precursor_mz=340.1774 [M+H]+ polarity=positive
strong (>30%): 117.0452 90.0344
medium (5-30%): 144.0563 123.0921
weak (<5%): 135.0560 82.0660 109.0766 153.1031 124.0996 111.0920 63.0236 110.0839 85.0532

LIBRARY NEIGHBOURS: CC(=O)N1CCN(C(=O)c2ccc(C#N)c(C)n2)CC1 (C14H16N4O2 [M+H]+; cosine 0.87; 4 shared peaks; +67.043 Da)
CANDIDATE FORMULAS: C18H21N5O2 (+1.8 ppm), C13H22ClN9 (+4.3 ppm), C12H23F2N5O4 (-5.0 ppm); 33 CHNOPSFCl formulas within 10 ppm
FORMULA: C18H21N5O2
FRAGMENTS: 144.0563 C8H6N3+, 135.0560 C7H7N2O+, 123.0921 C7H11N2+, 117.0452 C7H5N2+, 90.0344 C6H4N+
SMILES: Cc1nc(C(=O)N2CCOCC2c2c(C)nn(C)c2C)ccc1C#N
INSTRUMENT: Bruker timsTOF Pro 2
COLLISION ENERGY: 60 eV
CCS: 186.6
